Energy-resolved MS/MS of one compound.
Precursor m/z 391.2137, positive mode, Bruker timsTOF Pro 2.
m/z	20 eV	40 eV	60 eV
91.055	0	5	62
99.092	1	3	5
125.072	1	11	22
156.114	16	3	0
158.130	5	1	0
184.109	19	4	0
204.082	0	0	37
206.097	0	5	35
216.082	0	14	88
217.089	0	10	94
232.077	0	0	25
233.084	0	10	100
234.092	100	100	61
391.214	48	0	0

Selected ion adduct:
[M+H]+
Key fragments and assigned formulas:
234.092 C16H12NO+, 232.077 C16H10NO+, 217.089 C16H11N+, 216.082 C16H10N+, 206.097 C15H12N+, 204.082 C15H10N+, 184.109 C8H14N3O2+, 156.114 C7H14N3O+
Which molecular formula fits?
C23H26N4O2
Translate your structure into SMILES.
CNC(=O)CN1CCN(C(=O)c2cc3ccccc3n2Cc2ccccc2)CC1
